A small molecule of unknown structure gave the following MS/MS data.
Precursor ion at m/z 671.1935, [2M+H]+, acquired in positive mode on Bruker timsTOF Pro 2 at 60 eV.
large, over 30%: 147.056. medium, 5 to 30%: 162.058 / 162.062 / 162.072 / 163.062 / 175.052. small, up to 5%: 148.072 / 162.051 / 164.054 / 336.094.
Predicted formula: C15H17N3O4S
Structure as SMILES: O=C(Cn1c(=O)[nH]c2ccccc21)N1CC2CCS(=O)(=O)C2C1
